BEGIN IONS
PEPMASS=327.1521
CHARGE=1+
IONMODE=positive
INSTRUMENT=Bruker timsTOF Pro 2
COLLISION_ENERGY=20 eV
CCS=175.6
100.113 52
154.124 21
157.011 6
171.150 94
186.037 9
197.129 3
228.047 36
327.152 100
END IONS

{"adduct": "[M+H]+", "neutral_mass": "326.1442", "candidate_formulas": "C16H20F2N2O3 (+1.9 ppm), C20H23O2P (+3.9 ppm), C12H27N2O4PS (+5.9 ppm); 42 CHNOPSFCl formulas within 10 ppm", "formula": "C16H20F2N2O3", "fragments": "228.047 C10H8F2NO3+; 186.037 C8H6F2NO2+; 171.150 C9H19N2O+; 157.011 C7H3F2O2+; 154.124 C9H16NO+; 100.113 C6H14N+", "name": "N-[3-(azepan-1-yl)-3-oxopropyl]-2,4-difluoro-6-hydroxybenzamide", "smiles": "O=C(NCCC(=O)N1CCCCCC1)c1c(O)cc(F)cc1F"}
